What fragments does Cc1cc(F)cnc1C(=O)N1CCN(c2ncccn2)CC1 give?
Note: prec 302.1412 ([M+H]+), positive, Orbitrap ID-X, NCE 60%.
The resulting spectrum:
big peaks (above 30% of base peak):
128.050
mid-size peaks (5-30%):
110.040 [C6H5FN+], 137.051 [C7H6FN2+], 156.045
small peaks (below 5%):
83.029, 122.071 [C6H8N3+], 181.077 [C9H10FN2O+]
